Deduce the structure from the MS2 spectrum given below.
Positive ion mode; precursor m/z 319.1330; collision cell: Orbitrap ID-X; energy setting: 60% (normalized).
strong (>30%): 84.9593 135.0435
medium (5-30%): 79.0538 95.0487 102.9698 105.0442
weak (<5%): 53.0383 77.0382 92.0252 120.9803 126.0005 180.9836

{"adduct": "[M+H]+", "formula": "C21H18O3", "smiles": "COc1ccccc1C(=O)Oc1ccc(-c2ccc(C)cc2)cc1"}
